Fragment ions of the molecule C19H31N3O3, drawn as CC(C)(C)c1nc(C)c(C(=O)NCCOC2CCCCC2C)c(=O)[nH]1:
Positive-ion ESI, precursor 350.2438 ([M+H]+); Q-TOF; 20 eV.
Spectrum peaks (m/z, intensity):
193.098 12 C10H13N2O2+
211.108 12
236.140 49 C12H18N3O2+
254.151 100 C12H20N3O3+
350.244 23 C19H32N3O3+
